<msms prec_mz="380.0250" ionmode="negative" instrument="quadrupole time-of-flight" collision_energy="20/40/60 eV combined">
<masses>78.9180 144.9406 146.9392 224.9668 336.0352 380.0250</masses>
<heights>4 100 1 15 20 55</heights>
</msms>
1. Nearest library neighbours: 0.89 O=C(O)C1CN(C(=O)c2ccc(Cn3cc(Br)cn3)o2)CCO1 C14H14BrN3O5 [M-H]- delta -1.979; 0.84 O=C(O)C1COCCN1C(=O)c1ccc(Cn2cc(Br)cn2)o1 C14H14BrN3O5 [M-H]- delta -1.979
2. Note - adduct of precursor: [M-H]-
3. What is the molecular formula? C15H16BrN3O4
4. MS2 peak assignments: 336.0352 C14H15BrN3O2-; 224.9668 C8H6BrN2O-; 144.9406 C3H2BrN2-; 78.9180 Br-
5. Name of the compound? 1-{5-[(4-bromo-1H-pyrazol-1-yl)methyl]furan-2-carbonyl}piperidine-3-carboxylic acid
6. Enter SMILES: O=C(O)C1CCCN(C(=O)c2ccc(Cn3cc(Br)cn3)o2)C1
